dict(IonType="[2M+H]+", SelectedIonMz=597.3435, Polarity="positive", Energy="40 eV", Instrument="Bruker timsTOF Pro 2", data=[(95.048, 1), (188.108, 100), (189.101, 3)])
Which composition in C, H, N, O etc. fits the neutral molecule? C18H22N2O2
Which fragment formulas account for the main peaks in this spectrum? 188.108 C12H14NO+
Which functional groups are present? lactam; secondary amine; benzene ring; furan
Assigned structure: Cc1ccc(CNC(C)c2ccc(N3CCCC3=O)cc2)o1
